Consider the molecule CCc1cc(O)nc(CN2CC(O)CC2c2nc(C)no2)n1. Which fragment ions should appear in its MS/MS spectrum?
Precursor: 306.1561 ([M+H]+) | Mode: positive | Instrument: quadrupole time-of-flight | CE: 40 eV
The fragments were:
pic 80.050 / 16 "C5H6N+"
pic 98.060 / 21 "C5H8NO+"
pic 107.061 / 3 "C6H7N2+"
pic 125.071 / 8 "C6H9N2O+"
pic 138.079 / 5
pic 139.086 / 3 "C7H11N2O+"
pic 165.103 / 2
pic 187.087 / 5 "C11H11N2O+"
pic 194.129 / 12 "C10H16N3O+"
pic 204.114 / 100 "C11H14N3O+"
pic 222.124 / 11 "C11H16N3O2+"
